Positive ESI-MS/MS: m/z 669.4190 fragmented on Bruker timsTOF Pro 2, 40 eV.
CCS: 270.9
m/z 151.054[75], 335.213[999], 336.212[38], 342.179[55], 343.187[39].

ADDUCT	[2M+H]+
NEUTRAL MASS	334.2057
FORMULA	C19H27FN2O2
FRAGMENTS	335.213 C19H28FN2O2+
SMILES	Cc1cc(C(=O)N2CCC(C3CC(N)CCO3)CC2)cc(C)c1F
